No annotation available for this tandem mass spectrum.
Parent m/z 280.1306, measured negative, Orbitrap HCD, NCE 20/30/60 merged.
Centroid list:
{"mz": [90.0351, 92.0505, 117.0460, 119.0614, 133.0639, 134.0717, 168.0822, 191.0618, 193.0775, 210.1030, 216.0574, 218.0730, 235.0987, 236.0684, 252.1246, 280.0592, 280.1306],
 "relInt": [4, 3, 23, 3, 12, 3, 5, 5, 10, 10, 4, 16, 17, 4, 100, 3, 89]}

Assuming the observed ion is [M-H]-, M is 280.1306 + 1.0073 = 281.1379 Da.
Filtering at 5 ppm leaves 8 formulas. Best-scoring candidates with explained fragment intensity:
C13H19N3O4 +1.1 ppm, 69%
C11H21F2N3OS +1.9 ppm, 49%
C10H20FN3O5 -2.9 ppm, 60%
C14H15N7 -3.6 ppm, 98%
C11H24NO5P -4.7 ppm, 14%
C14H15N7 explains the most fragment signal, so it is taken as the formula (-3.6 ppm, 11 rings plus double bonds).
So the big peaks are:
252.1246 C14H14N5-, loss of nitrogen (N2)
235.0987 C14H11N4-, loss of H3N3
133.0639 C7H7N3-, loss of C7H7N4
117.0460 C7H5N2-, loss of C7H9N5
90.0351 C6H4N-, loss of C8H10N6
Structure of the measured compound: Diminazene, C14H15N7, N=C(N)c1ccc(N=NNc2ccc(C(=N)N)cc2)cc1.
Caveat: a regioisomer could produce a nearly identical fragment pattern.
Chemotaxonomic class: Benzene and substituted derivatives / Phenylhydrazines
